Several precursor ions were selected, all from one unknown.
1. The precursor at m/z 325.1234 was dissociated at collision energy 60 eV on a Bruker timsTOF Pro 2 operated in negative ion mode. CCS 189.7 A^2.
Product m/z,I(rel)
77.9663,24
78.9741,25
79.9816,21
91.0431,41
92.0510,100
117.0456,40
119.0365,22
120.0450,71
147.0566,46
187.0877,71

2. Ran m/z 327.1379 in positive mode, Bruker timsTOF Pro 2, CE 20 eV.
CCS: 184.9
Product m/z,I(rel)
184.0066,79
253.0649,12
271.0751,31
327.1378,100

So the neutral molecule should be 326.1307 from 325.1234 as [M-H]-; 326.1306 from 327.1379 as [M+H]+.
Formula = C15H22N2O4S
Fragments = from the [M-H]- precursor, 120.0450 C7H6NO-, 92.0510 C6H6N-, 91.0431 C6H5N-, 78.9741 HNO2S-, 77.9663 NO2S-
Smiles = CC(C)COC1CCN(C(=O)c2ccc(S(N)(=O)=O)cc2)C1
Name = 4-[3-(2-methylpropoxy)pyrrolidine-1-carbonyl]benzene-1-sulfonamide
